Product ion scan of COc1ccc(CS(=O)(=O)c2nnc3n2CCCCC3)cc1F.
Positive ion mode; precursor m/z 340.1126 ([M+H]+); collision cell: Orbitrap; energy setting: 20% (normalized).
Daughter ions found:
major, above 30% of base peak: 139.0552 [C8H8FO+]	276.1504
moderate, 5-30%: 244.1241	245.1320
minor, below 5%: 340.1120 [C15H19FN3O3S+]
